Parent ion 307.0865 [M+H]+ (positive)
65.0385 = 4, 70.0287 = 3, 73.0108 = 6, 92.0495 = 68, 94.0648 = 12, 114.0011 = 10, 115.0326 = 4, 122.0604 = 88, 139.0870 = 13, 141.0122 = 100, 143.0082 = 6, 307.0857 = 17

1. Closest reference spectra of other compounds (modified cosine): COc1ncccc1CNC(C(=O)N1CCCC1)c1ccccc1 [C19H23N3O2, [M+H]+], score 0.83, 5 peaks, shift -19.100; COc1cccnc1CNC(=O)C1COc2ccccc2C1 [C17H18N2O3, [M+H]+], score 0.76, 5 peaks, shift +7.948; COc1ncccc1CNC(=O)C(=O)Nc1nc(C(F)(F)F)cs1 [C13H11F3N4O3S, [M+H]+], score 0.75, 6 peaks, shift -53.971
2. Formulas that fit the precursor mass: C13H20ClO4P (+1.5 ppm), C13H14N4O3S (+1.8 ppm), C11H16F2N4S2 (+2.5 ppm), C10H13ClF2N6O (-5.0 ppm), C7H19ClN4O5S (+9.0 ppm); 65 CHNOPSFCl formulas within 10 ppm
3. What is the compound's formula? C13H14N4O3S
4. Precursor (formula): C13H15N4O3S+
5. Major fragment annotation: 141.0122 C5H5N2OS+, 139.0870 C7H11N2O+, 122.0604 C7H8NO+, 94.0648 C6H8N+, 92.0495 C6H6N+
6. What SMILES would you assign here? COc1ncccc1CNC(=O)C(=O)Nc1nc(C)cs1
7. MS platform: Bruker timsTOF Pro 2
8. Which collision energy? 20/40/60 eV combined
9. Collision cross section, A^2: 174.9
